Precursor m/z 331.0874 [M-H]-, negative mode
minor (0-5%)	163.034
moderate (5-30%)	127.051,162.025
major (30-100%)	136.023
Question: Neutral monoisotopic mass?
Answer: 332.0943
Question: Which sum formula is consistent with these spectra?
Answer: C15H16N4O3S
Question: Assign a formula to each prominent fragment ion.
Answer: 163.034 C8H7N2S-, 136.023 C7H6NS-, 127.051 C5H7N2O2-
Question: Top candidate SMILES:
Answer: CC1(C)NC(=O)N(CC(=O)Nc2sc3c(c2C#N)CCC3)C1=O
Question: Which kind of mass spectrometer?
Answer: Bruker timsTOF Pro 2
Question: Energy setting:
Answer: 40 eV
Question: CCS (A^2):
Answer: 177.1
